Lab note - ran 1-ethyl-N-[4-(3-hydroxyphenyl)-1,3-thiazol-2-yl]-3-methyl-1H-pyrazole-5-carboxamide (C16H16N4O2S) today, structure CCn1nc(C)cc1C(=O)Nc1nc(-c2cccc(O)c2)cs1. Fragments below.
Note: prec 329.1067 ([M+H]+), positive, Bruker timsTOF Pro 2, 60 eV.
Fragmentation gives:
minor: 89.0388	111.0917	132.0445	137.0710	149.0052	193.0435. moderate: 83.0605	85.9694	107.0494	118.0419	123.0268	133.0110	150.0135	151.0215	219.0219. major: 109.0401.
CCS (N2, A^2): 183.6
